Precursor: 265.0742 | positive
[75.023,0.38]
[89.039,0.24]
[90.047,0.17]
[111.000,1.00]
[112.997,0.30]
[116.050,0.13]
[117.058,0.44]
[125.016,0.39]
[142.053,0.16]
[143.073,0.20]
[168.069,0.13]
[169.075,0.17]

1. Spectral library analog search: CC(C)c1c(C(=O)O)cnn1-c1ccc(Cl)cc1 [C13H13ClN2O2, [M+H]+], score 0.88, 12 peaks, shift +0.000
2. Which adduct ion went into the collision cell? [M+H]+
3. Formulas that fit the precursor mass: C6H12F4N4OS (+0.5 ppm), C13H13ClN2O2 (+1.4 ppm), C6H15F2N2O5P (-6.6 ppm); 33 CHNOPSFCl formulas within 10 ppm
4. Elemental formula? C13H13ClN2O2
5. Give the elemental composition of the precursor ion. C13H14ClN2O2+
6. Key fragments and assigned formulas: 169.075 C11H9N2+, 142.053 C9H6N2+, 125.016 C7H6Cl+, 111.000 C6H4Cl+, 75.023 C6H3+
7. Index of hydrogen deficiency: 8
8. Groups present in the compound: carboxylic acid, benzene ring, pyrazole, aryl chloride
9. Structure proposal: CC(C)c1c(C(=O)O)cnn1-c1cccc(Cl)c1
10. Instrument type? Bruker timsTOF Pro 2
11. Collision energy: 60 eV
12. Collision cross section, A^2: 159.3
